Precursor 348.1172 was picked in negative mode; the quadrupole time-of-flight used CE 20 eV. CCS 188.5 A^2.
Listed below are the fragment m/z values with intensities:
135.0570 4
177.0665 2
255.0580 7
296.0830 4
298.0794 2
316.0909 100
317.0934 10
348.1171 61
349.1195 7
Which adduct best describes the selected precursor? [M-H]-. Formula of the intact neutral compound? C17H17F2N3O3. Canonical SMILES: COCC(NC(=O)c1cc(=O)[nH]c(C2CC2)n1)c1ccc(F)c(F)c1.
